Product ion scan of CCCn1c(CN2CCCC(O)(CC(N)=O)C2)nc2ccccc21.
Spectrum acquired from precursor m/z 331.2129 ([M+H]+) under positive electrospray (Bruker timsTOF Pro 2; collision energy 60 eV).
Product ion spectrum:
+++ [> 30 %] | 96.0807,108.0808,112.0759,119.0606,124.0760,136.0760,145.0766
++ [5–30 %] | 132.0680
